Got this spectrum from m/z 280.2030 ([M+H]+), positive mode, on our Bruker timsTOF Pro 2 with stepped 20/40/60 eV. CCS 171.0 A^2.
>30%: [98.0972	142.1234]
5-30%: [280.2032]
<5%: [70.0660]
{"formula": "C15H25N3O2", "smiles": "OCCC1CCCCN1Cc1nc(C2CCCC2)no1"}
